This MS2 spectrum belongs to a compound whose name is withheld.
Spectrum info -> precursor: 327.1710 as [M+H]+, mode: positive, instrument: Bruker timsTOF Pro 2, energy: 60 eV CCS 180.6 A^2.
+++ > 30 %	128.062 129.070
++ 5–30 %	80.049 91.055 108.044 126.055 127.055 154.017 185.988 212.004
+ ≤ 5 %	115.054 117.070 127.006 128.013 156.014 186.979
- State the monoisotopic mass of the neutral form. 326.1630
- Give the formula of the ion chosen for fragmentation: C19H23N2O3+
- Assign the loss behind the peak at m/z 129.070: C9H14N2O3
- What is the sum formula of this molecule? C19H22N2O3
- rdbe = 10
- Any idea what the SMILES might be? O=C(CC1CCc2ccccc2C1)N1CC(c2cc(CO)on2)C1
